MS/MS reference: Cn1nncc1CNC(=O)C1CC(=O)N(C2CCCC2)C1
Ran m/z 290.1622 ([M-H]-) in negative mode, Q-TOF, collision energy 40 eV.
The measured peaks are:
193.0731|100 178.0872|57 98.0248|30 246.1255|29 165.0780|23 96.0090|20 192.0649|20 110.0242|13 138.0916|12 166.0867|12 82.0414|11 175.0626|8 290.1620|8 109.0164|7 82.0297|6 150.0914|6 152.1073|5 180.1034|5 165.0412|4 147.0560|4
CCS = 175.2
